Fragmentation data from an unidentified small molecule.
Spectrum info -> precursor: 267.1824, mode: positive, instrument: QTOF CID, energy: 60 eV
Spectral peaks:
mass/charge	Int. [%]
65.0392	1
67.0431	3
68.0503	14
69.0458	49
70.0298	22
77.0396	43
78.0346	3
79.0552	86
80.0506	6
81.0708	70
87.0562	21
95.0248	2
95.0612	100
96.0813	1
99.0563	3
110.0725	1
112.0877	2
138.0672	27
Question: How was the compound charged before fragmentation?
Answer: [M+H]+
Question: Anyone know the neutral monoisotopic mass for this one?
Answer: 266.1743
Question: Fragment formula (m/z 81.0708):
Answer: C6H9+
Question: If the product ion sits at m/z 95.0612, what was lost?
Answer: C8H16N2O2
Question: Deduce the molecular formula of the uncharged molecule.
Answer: C13H22N4O2
Question: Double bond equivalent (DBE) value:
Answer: 5
Question: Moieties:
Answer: methoxy; urea; pyrazole
Question: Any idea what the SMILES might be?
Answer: COCC1(CNC(=O)NCCn2cccn2)CCC1
Question: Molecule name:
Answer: 3-{[1-(methoxymethyl)cyclobutyl]methyl}-1-[2-(1H-pyrazol-1-yl)ethyl]urea
